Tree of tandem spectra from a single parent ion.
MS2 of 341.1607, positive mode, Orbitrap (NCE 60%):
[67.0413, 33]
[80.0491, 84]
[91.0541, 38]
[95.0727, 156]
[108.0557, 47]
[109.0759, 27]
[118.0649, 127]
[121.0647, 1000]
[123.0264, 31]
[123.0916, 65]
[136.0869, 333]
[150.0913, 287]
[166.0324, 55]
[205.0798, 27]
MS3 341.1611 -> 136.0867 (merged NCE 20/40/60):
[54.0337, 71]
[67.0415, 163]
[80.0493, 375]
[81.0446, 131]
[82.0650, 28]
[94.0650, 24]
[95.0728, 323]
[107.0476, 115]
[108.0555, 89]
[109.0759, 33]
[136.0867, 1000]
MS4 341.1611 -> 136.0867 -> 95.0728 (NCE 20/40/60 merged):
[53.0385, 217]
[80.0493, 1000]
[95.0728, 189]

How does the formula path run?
C18H21N4O3+ -(C11H11NO3)-> C7H10N3+ -(CHN2)-> C6H9N+
Question: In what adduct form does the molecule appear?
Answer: [M+H]+
Question: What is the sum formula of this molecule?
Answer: C18H20N4O3
Question: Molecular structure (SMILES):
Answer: CCn1cccc1-c1noc(CNC(=O)Cc2ccc(OC)cc2)n1
